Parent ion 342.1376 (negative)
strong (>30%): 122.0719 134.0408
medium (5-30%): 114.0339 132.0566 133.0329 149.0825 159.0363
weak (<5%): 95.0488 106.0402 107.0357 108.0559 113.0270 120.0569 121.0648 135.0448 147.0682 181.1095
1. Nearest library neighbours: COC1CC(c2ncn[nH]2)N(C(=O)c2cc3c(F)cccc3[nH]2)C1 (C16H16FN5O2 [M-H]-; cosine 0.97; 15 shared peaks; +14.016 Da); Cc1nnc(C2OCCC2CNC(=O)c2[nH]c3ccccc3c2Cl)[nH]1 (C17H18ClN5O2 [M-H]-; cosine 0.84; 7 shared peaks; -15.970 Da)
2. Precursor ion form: [M-H]-
3. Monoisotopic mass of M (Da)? 343.1445
4. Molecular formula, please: C17H18FN5O2
5. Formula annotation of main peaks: 134.0408 C8H5FN-, 122.0719 C6H8N3-, 114.0339 C8H4N-
6. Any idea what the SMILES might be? COC1CC(c2nc(C)n[nH]2)N(C(=O)c2cc3cc(F)ccc3[nH]2)C1
7. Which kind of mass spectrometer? Bruker timsTOF Pro 2
8. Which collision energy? 60 eV
9. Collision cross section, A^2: 181.8
